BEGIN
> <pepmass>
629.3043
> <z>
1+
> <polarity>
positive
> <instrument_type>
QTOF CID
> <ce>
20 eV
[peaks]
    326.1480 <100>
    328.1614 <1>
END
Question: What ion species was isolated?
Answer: [2M+Na]+
Question: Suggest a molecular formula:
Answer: C16H21N3O3
Question: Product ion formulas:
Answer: 326.1480 C16H21N3NaO3+
